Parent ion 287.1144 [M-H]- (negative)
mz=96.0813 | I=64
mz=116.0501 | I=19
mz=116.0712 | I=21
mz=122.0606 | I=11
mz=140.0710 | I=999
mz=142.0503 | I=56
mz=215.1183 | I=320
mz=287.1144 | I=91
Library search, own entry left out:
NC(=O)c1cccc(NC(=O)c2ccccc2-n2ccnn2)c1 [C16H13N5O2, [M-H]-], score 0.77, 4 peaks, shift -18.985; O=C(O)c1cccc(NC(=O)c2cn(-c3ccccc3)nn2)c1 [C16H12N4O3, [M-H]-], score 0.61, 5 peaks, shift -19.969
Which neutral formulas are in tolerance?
C14H24O2S2 (-0.3 ppm), C14H16N4O3 (-2.0 ppm), C9H16F4N4O2 (+2.6 ppm), C13H20O7 (+2.7 ppm); 14 CHNOPSFCl formulas within 5 ppm
Which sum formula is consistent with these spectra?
C14H16N4O3
Major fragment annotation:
142.0503 C6H8NO3-
What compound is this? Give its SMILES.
CC(C)C(NC(=O)c1cn(-c2ccccc2)nn1)C(=O)O
Which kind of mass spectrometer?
Orbitrap ID-X
Which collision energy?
NCE 15
